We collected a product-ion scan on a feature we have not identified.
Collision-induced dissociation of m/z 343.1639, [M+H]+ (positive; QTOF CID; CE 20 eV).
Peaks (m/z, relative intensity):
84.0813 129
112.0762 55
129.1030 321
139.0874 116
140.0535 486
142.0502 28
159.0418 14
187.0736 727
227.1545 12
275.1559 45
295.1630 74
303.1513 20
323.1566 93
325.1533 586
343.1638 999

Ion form [M+H]+; neutral M computed as 343.1639 - 1.0073 = 342.1566.
55 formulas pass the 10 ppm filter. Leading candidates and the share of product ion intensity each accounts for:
C12H27FN4O2S2 +2.0 ppm, 76%
C17H21F3N2O2 +3.2 ppm, 80%
C15H18N8O2 +4.0 ppm, 75%
C11H23FN4O7 +4.5 ppm, 74%
C14H28ClFN2O2S +6.5 ppm, 74%
The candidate C17H21F3N2O2 wins on explained fragment intensity; error +3.2 ppm, RDBE 7.
Formulas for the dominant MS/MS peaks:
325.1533 C17H20F3N2O+, loss of water (H2O)
323.1566 C17H21F2N2O2+, loss of hydrogen fluoride (FH)
275.1559 C16H20FN2O+, loss of CH2F2O
187.0736 C10H10F3+, loss of C7H12N2O2
129.1030 C6H13N2O+, loss of C11H9F3O
112.0762 C6H10NO+, loss of C11H12F3NO
84.0813 C5H10N+, loss of C12H12F3NO2
Record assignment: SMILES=CC(C)(C(=O)NC1CCCCNC1=O)c1cccc(C(F)(F)F)c1; formula=C17H21F3N2O2
